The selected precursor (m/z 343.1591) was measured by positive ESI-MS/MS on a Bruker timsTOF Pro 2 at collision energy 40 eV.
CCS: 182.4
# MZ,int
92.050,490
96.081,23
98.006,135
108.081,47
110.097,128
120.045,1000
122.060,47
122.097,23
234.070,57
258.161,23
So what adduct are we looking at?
[M+H]+
Best-fit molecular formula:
C18H22N4OS
Give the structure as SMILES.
Cc1cncc(C(=O)N(Cc2nccs2)C2CC23CCNCC3)c1
Which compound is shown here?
N-{6-azaspiro[2.5]octan-1-yl}-5-methyl-N-[(1,3-thiazol-2-yl)methyl]pyridine-3-carboxamide
